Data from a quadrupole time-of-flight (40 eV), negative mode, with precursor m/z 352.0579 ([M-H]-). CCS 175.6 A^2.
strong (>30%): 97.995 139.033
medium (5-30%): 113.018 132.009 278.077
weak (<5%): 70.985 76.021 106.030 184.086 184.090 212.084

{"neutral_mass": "353.0646", "formula": "C15H13F2N3O3S", "rdbe": "10", "groups": "amide, thioether, benzene ring, imidazole", "smiles": "O=C(CSc1nccn1C1CC1)Nc1ccc2c(c1)OC(F)(F)O2"}
